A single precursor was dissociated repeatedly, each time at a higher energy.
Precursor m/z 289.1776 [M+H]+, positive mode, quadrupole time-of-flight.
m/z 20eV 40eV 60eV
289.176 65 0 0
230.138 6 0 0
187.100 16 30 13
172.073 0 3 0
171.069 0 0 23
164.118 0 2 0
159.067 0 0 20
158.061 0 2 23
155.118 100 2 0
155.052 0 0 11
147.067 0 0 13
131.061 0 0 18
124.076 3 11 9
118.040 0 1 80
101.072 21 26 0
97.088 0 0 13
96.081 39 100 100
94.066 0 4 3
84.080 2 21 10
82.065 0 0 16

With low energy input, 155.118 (C8H15N2O+) is the prominent product ion; with high energy input, 96.081 (C6H10N+) is.
FORMULA: C14H20N6O
NAME: 2-{4-[(6-amino-5-cyanopyridin-2-yl)amino]piperidin-1-yl}-N-methylacetamide
SMILES: CNC(=O)CN1CCC(Nc2ccc(C#N)c(N)n2)CC1
